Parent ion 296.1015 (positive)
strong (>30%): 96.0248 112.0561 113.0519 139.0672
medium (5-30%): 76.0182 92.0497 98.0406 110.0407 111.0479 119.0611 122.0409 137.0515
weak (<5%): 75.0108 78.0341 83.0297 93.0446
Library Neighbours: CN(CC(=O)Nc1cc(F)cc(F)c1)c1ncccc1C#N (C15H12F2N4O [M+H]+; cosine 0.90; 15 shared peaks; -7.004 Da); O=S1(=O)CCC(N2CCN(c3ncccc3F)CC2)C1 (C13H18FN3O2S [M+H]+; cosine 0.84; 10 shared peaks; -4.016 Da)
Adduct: [M+H]+
Neutral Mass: 295.0932
Formula: C14H12F3N3O
Smiles: CN(CC(=O)Nc1cc(F)cc(F)c1)c1ncccc1F
Instrument: Bruker timsTOF Pro 2
Collision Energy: 60 eV
Ccs: 165.2
